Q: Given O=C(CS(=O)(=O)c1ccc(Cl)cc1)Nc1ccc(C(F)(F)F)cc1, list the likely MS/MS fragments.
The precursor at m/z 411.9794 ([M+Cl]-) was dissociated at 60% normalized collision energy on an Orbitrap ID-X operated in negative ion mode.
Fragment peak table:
strong (>30%): 63.962 214.957 125.016 188.978 78.985
medium (5-30%): 166.990 160.037 126.995 197.954 60.975
weak (<5%): 150.995 173.954
